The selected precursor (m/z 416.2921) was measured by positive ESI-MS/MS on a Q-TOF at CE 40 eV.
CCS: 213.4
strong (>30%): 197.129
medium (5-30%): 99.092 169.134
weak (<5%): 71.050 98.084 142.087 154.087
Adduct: [M+H]+
Candidate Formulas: C24H37N3O3 (+3.2 ppm), C19H38ClN7O (+5.3 ppm), C18H38N7O2P (+5.7 ppm), C17H40F2N5O2P (-9.5 ppm); 33 CHNOPSFCl formulas within 10 ppm
Formula: C24H37N3O3
Fragments: 197.129 C10H17N2O2+; 169.134 C9H17N2O+; 99.092 C5H11N2+; 71.050 C4H7O+
Rdbe: 8
Groups: amide, tertiary amine, benzene ring, piperazine
Smiles: CC(C)c1cccc(C(C)C)c1NC(=O)CCN1CCN(C(=O)C2CCCO2)CC1
Name: N-[2,6-bis(propan-2-yl)phenyl]-3-[4-(oxolane-2-carbonyl)piperazin-1-yl]propanamide
